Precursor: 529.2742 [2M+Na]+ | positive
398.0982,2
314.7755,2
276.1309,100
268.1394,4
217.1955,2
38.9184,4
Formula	C12H19N3O3
Instrument	Bruker timsTOF Pro 2
Collision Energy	20 eV
Ccs	232.0
